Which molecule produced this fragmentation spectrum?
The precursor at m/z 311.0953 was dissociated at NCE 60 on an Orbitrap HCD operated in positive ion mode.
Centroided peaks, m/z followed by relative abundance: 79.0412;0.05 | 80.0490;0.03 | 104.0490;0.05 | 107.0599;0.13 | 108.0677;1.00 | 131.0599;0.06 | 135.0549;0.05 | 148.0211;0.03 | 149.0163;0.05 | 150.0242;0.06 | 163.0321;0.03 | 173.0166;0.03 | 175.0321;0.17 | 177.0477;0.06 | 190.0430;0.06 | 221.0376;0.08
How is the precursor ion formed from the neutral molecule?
[M+H]+
Formula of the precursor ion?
C16H15N4OS+
Assign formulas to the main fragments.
175.0321 C9H7N2S+, 108.0677 C6H8N2+, 107.0599 C6H7N2+
Looking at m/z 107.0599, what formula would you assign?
C6H7N2+
Fragment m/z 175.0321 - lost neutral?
C7H8N2O
MolecularFormula:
C16H14N4OS
What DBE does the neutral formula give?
12
Translate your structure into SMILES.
O=C(NCc1ccncc1)c1csc(Nc2ccccc2)n1
